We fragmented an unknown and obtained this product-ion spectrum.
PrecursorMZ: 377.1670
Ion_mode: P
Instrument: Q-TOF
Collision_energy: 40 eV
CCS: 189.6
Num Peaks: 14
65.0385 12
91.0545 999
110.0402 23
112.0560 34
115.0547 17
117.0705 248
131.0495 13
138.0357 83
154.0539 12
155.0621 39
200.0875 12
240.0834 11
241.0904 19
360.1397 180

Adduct [M+H]+ -> M = 377.1670 - 1.0073 = 376.1597 Da
Of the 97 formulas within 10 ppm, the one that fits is C23H21FN2O2 (+2.7 ppm, RDBE 14).
Main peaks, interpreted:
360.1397 C23H19FNO2+, loss of ammonia (H3N)
155.0621 C7H8FN2O+, loss of C16H14O
138.0357 C7H5FNO+, loss of C16H17NO
112.0560 C6H7FN+, loss of C17H15NO2
91.0545 C7H7+, loss of C16H15FN2O2; benzyl/tropylium
Likely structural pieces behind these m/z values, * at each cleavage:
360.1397 *C(=O)c1cc(NC(=O)C(Cc2ccccc2)Cc2ccccc2)ccc1F
155.0621 *Nc1ccc(F)c(C(N)=O)c1
138.0357 *c1ccc(F)c(C(N)=O)c1
112.0560 *Nc1ccc(F)c(*)c1
Which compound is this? 5-(2-benzyl-3-phenylpropanamido)-2-fluorobenzamide, C23H21FN2O2, SMILES NC(=O)c1cc(NC(=O)C(Cc2ccccc2)Cc2ccccc2)ccc1F.
